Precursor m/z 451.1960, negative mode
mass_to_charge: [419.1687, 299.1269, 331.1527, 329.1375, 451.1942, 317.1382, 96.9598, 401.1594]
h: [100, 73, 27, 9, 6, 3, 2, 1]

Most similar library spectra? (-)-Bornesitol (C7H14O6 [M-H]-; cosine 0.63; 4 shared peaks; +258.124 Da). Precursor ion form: [M-H]-. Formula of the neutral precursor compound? C23H32O9. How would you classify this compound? Organooxygen compounds / Carbohydrates and carbohydrate conjugates. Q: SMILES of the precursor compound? CCCC=CC=CCCc1cc(O)c(C2OC(CO)C(O)C(O)C2O)c(O)c1C(=O)OC. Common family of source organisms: Trichocomaceae. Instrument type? Orbitrap ID-X. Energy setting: 20% (normalized).
